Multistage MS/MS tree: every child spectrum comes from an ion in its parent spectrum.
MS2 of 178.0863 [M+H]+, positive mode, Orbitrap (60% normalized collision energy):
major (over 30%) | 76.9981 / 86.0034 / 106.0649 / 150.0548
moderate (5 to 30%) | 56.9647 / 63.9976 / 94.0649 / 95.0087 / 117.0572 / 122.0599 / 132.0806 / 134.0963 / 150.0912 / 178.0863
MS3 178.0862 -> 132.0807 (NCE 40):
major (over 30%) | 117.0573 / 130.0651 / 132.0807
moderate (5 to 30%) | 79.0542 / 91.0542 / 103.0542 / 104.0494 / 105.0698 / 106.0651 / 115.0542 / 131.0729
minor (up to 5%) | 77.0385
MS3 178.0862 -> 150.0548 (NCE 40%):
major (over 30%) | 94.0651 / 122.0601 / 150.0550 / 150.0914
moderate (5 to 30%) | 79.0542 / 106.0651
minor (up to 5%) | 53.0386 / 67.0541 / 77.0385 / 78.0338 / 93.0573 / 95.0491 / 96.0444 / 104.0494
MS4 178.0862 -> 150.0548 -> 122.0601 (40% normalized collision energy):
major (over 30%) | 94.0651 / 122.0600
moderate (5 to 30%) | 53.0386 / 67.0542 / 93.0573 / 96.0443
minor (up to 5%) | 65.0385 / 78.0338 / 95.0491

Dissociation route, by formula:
C10H12NO2+ -(CH2O2)-> C9H10N+
C10H12NO2+ -(C2H4)-> C8H8NO2+ -(CO)-> C7H8NO+
What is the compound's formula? C10H11NO2
Proposed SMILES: O=C(O)c1ccnc2c1CCCC2
